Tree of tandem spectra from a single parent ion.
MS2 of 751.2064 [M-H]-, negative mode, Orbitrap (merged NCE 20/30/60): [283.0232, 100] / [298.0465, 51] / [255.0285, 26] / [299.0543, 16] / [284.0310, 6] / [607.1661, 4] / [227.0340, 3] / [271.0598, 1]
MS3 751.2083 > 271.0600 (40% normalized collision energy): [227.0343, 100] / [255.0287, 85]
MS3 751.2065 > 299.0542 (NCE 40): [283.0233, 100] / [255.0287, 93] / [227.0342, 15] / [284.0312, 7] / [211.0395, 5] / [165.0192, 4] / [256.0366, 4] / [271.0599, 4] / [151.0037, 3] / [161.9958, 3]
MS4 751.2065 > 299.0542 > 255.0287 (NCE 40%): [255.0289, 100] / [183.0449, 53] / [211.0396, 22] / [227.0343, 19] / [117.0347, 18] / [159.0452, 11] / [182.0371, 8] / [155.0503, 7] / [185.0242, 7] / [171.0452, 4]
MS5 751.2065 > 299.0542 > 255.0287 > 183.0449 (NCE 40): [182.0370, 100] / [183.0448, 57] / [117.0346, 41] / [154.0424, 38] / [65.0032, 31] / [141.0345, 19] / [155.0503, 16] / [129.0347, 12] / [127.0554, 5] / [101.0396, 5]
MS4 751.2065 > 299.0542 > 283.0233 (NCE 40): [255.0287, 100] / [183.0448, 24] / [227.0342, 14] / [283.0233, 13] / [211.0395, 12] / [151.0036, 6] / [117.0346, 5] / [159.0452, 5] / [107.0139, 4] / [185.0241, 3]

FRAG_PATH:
C34H39O19- -(C19H28O14)-> C15H11O5-
C34H39O19- -(C18H28O13)-> C16H11O6- -(C2H4O)-> C14H7O5-
C34H39O19- -(C18H28O13)-> C16H11O6- -(CH4)-> C15H7O6-
- What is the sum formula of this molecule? C34H40O19
- Identify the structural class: Flavonoid glycosides
- Which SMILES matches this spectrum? C1(Oc2c(-c3ccc(O)cc3)oc3cc(OC)cc(O)c3c2=O)OC(COC(=O)CC(C)(O)CC(=O)O)C(OC2OC(C)C(O)C(O)C2O)C(O)C1O
